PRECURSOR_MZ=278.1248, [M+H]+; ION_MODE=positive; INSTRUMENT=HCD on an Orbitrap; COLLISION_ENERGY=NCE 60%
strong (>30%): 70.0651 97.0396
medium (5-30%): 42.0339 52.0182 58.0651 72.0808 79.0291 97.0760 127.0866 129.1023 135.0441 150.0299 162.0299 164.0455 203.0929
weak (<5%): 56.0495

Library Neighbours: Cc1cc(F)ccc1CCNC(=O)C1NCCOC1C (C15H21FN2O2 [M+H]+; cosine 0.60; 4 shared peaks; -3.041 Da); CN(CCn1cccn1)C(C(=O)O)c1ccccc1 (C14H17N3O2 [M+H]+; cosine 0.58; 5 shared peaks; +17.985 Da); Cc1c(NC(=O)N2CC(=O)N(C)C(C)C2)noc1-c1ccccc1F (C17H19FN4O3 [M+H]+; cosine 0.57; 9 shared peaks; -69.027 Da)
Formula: C12H15N5O3
Rdbe: 8
Smiles: CC1CN(C(=O)c2nccnc2C(N)=O)CC(=O)N1C
